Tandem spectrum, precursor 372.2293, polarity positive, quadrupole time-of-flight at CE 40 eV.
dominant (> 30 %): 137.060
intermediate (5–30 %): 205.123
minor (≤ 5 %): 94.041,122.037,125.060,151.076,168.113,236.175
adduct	[M+H]+
candidate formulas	C21H29N3O3 (+3.0 ppm), C15H31F2N3O5 (-3.1 ppm), C13H34ClN7OS (-3.7 ppm), C11H33N9OS2 (-7.9 ppm); 42 CHNOPSFCl formulas within 10 ppm
formula	C21H29N3O3
groups	methoxy, nitrile, urea, benzene ring
smiles	COc1cc(CNC(=O)NC2CCCCC2C#N)ccc1OC1CCCC1
